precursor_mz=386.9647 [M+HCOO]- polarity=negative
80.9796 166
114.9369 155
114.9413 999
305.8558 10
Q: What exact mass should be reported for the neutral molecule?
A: 341.9666
Q: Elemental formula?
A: C10H12Cl2N2O3S2
Q: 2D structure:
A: CNC(=O)C1CCN(S(=O)(=O)c2cc(Cl)sc2Cl)C1
Q: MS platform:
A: Bruker timsTOF Pro 2
Q: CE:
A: 60 eV
Q: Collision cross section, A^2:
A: 186.4
